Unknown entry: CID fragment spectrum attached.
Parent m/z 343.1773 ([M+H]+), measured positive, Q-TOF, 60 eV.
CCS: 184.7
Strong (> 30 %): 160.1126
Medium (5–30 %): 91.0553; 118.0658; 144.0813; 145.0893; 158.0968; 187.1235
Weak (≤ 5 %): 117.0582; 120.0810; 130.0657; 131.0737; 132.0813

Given [M+H]+, one obtains M = 343.1773 - 1.0073 = 342.1700 Da.
formula_candidates=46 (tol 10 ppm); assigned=C18H22N4O3; error=+2.4 ppm; rdbe=10
Interpreting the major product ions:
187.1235 C12H15N2+, loss of C6H8N2O3
160.1126 C11H14N+, loss of C7H9N3O3
158.0968 C11H12N+, loss of C7H11N3O3
145.0893 C10H11N+, loss of C8H12N3O3
144.0813 C10H10N+, loss of C8H13N3O3
118.0658 C8H8N+, loss of C10H15N3O3
91.0553 C7H7+, loss of C11H16N4O3
Q: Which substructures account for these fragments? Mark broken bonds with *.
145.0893 *CCCN(*)c1ccc(C)cc1
144.0813 *CCCN(*)c1ccc(C)cc1
118.0658 *CN(*)c1ccc(C)cc1
91.0553 *c1ccc(C)cc1
The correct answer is 3-[(5-methyl-1,2-oxazol-3-yl)methyl]-1-[1-(4-methylphenyl)-2-oxopiperidin-3-yl]urea, C18H22N4O3, SMILES Cc1ccc(N2CCCC(NC(=O)NCc3cc(C)on3)C2=O)cc1.
Stereo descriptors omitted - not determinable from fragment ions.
